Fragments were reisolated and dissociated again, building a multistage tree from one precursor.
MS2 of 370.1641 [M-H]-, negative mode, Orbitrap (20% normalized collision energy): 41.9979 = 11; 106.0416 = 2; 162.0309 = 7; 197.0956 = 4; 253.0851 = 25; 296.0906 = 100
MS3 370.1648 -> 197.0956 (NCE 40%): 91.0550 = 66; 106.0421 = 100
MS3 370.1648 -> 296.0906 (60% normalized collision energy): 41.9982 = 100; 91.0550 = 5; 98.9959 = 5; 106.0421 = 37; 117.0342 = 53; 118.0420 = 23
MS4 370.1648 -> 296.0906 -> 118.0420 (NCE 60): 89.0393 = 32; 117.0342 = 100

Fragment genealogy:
C21H24NO5- -(C4H10O)-> C17H14NO4- -(C9H8NO3)-> C8H6O-
{"formula": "C21H25NO5", "class": "Carboxylic acids and derivatives / Amino acids, peptides, and analogues", "smiles": "C(=O)(NC(Cc1ccc(OCc2ccccc2)cc1)C(=O)O)OC(C)(C)C", "name": "Boc-Tyr(Bzl)-OH"}
